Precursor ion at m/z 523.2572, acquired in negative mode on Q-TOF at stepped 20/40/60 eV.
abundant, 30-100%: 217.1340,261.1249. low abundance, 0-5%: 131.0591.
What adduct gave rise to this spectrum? [2M-H]-
Monoisotopic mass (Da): 262.1317
MS2 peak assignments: 261.1249 C14H17N2O3-; 217.1340 C13H17N2O-
What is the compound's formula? C14H18N2O3
Detected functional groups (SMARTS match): carboxylic acid, amide, pyridine, pyrrolidine
Can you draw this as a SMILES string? CCc1cccnc1C(=O)N1CC(C)C(C(=O)O)C1
